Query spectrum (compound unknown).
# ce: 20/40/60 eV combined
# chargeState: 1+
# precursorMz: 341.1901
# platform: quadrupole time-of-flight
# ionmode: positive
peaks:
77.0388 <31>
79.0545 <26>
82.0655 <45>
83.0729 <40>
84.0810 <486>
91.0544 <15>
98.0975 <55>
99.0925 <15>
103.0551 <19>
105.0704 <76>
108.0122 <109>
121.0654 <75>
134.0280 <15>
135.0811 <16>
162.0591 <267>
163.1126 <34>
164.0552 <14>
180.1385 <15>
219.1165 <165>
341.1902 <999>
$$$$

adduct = [M+H]+
formula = C17H28N2O3S
groups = secondary amine; sulfonamide; benzene ring; piperidine
smiles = Cc1cccc(C)c1OCC(C)NC1CCN(S(C)(=O)=O)CC1
